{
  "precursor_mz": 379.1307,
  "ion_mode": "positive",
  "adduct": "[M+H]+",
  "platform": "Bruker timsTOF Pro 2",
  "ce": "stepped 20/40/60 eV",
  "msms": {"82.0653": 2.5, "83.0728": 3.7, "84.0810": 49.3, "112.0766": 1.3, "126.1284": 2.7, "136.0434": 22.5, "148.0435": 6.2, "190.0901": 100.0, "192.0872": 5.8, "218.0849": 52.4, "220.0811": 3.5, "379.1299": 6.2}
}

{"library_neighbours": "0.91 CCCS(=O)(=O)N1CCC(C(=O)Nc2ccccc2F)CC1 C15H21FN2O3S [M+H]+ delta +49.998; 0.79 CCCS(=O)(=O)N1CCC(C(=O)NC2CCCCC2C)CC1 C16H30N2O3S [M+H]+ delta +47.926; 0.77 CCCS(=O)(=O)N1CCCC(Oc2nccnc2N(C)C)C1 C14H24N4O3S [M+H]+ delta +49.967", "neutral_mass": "378.1225", "formula": "C16H21F3N2O3S", "fragments": "218.0849 C9H16NO3S+; 190.0901 C8H16NO2S+; 84.0810 C5H10N+", "smiles": "CCCS(=O)(=O)N1CCCC(C(=O)Nc2cccc(C(F)(F)F)c2)C1"}
